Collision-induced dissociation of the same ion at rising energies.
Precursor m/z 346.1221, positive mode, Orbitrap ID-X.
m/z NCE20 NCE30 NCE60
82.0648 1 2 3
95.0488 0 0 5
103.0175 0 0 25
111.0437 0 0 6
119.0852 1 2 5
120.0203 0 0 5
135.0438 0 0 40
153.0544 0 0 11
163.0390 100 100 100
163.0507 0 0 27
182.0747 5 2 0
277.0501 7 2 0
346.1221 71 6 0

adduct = [M+H]+
formula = C17H19N3O3S
smiles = c1(C(=O)OC)ccc(C(=O)N2CCC(c3nnc(C)s3)CC2)cc1
